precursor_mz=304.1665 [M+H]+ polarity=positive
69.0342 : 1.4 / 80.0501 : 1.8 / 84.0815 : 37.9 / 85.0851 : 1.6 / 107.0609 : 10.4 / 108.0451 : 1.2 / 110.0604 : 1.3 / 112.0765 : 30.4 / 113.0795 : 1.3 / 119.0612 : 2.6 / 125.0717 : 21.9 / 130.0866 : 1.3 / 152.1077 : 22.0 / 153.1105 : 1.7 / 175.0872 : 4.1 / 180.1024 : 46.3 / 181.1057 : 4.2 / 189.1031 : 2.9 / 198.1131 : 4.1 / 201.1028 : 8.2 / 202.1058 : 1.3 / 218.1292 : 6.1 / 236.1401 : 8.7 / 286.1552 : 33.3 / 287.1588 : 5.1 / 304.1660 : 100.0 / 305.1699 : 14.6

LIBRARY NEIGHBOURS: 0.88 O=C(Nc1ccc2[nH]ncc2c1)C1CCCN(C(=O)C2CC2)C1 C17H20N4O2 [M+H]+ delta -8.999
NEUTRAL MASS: 303.1583
CANDIDATE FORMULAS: C8H23ClFN7O2 (+2.1 ppm), C16H21N3O3 (+3.1 ppm), C16H21F4N (-5.9 ppm), C9H18FN9O2 (+8.2 ppm); 21 CHNOPSFCl formulas within 10 ppm
FORMULA: C16H21N3O3
RDBE: 8
SMILES: O=C(Nc1cnccc1CO)C1CCCN(C(=O)C2CC2)C1
INSTRUMENT: Bruker timsTOF Pro 2
COLLISION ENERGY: stepped 20/40/60 eV
CCS: 170.9
